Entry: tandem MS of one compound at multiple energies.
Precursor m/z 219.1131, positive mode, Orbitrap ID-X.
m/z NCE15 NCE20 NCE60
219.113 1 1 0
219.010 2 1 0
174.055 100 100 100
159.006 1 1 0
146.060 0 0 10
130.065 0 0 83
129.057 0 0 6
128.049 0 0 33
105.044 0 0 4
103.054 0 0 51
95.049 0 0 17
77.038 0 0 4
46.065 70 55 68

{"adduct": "[M+H]+", "formula": "C12H14N2O2", "smiles": "CN(C)Cc1c[nH]c2ccc(C(=O)O)cc12", "name": "3-[(dimethylamino)methyl]-1H-indole-5-carboxylic acid"}
